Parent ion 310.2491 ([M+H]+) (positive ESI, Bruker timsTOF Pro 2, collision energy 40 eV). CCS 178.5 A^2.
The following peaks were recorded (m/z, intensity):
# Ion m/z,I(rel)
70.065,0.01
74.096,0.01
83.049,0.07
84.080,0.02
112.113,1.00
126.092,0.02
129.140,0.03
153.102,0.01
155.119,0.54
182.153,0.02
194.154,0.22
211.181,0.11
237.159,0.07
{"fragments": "237.159 C13H21N2O2+, 211.181 C12H23N2O+, 194.154 C12H20NO+, 155.119 C8H15N2O+, 112.113 C7H14N+, 83.049 C5H7O+", "formula": "C17H31N3O2", "smiles": "CC(NC(=O)NC(C)(C)C)C1CCCN(C(=O)C2CCC2)C1", "name": "3-tert-butyl-1-[1-(1-cyclobutanecarbonylpiperidin-3-yl)ethyl]urea"}
